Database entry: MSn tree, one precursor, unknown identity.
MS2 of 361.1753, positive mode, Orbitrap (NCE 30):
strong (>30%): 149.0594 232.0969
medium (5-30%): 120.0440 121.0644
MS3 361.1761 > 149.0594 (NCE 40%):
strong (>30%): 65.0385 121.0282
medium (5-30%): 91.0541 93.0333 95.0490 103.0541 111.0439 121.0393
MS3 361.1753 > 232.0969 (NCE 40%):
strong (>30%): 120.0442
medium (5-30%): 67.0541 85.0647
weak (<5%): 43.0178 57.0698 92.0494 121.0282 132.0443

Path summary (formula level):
C19H25N2O5+ -(C6H11NO2)-> C13H14NO3+
Adduct	[M+H]+
Formula	C19H24N2O5
Smiles	O=C(O)C1CCN(C(=O)c2ccc(NC(=O)C3CCCOC3)cc2)CC1
